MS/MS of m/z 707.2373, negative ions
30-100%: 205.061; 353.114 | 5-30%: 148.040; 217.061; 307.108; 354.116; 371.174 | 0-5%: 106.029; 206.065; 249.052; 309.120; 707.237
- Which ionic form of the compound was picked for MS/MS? [2M-H]-
- Deduce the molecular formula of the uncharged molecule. C19H18N2O5
- Annotate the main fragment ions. 353.114 C19H17N2O5-; 205.061 C10H9N2O3-; 148.040 C8H6NO2-
- Inferred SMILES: O=C(O)CN(CCc1ccccc1)C(=O)c1ccc2c(c1)NC(=O)CO2
- Instrument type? Bruker timsTOF Pro 2
- Energy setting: stepped 20/40/60 eV
- CCS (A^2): 265.2
